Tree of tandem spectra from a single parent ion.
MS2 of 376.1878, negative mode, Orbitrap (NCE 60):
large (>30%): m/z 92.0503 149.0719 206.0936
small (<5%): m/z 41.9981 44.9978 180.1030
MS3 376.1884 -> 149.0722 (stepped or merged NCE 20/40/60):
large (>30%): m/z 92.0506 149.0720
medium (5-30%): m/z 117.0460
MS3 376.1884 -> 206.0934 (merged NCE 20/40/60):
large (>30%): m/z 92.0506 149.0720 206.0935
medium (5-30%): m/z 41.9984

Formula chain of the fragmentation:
C19H26N3O5- -(C11H17NO4)-> C8H9N2O-
C19H26N3O5- -(C9H14O3)-> C10H12N3O2-
1. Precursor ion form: [M+HCOO]-
2. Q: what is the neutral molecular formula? C18H25N3O3
3. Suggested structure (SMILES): C(=O)(NC)c1ccc(NC(=O)CNC(=O)CCC2CCCC2)cc1
